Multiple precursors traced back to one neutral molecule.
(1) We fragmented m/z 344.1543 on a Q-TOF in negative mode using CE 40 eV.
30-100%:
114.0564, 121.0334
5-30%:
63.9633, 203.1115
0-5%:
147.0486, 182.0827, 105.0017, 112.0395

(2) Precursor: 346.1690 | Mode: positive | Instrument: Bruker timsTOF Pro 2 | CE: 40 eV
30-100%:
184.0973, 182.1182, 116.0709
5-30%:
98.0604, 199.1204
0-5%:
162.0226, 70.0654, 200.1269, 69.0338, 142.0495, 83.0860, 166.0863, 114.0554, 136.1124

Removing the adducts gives 345.1616 from 344.1543 as [M-H]-, 345.1617 from 346.1690 as [M+H]+.
What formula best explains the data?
C16H27NO5S
Assigned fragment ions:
from the [M+H]+ precursor, 199.1204 C10H17NO3+, 184.0973 C9H14NO3+, 182.1182 C10H16NO2+, 116.0709 C5H10NO2+, 98.0604 C5H8NO+
Propose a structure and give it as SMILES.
CC(C)C(C(=O)N1CCC(C(=O)O)C1)S(=O)(=O)C1CCCCC1
